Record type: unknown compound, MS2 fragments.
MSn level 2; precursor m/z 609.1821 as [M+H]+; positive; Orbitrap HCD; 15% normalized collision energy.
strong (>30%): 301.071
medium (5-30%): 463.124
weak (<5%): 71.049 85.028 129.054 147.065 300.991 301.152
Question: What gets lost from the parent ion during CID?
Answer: C6H10O4 (an anhydro-deoxyhexose) to 463.124
Question: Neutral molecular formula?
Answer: C28H32O15
Question: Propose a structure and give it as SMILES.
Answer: COc1ccc(-c2oc3cc(OC4OC(C)C(O)C(O)C4O)cc(O)c3c(=O)c2OC2OC(CO)C(O)C(O)C2O)cc1
